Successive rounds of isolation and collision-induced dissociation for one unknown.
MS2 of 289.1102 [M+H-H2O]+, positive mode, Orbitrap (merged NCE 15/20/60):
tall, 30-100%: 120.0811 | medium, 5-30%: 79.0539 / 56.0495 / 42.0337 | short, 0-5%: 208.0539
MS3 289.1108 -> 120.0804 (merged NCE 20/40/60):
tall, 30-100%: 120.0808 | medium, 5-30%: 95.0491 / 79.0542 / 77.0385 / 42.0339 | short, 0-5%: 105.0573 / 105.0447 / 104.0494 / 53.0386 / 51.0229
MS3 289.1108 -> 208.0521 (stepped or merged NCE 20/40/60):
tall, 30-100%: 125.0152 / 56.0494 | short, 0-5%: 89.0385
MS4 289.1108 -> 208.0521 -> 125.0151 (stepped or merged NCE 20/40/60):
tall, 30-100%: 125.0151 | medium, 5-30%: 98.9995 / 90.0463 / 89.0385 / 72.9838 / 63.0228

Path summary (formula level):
C16H18ClN2O+ -(C8H8ClNO)-> C8H10N+
C16H18ClN2O+ -(C5H7N)-> C11H11ClNO+ -(C4H5NO)-> C7H6Cl+
{"formula": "C16H19ClN2O2", "smiles": "Cn1cccc1C(O)CCNC(=O)Cc1ccccc1Cl"}
